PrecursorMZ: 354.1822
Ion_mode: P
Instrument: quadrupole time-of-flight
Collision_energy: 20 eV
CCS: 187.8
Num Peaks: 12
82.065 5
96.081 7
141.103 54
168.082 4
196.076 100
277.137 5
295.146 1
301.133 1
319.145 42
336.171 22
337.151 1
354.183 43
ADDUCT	[M+H]+
NEUTRAL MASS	353.1739
PRECURSOR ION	C20H24N3O3+
FRAGMENTS	336.171 C20H22N3O2+; 319.145 C20H19N2O2+; 277.137 C18H17N2O+; 196.076 C13H10NO+; 168.082 C12H10N+; 141.103 C7H13N2O+; 96.081 C6H10N+; 82.065 C5H8N+
NEUTRAL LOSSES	H2O (water) to 336.171
FORMULA	C20H23N3O3
RDBE	11
GROUPS	amide, alcohol, aniline nitrogen, benzene ring, piperidine
SMILES	NC(=O)CC1(O)CCCN(C(=O)c2cccc(Nc3ccccc3)c2)C1
NAME	2-{3-hydroxy-1-[3-(phenylamino)benzoyl]piperidin-3-yl}acetamide
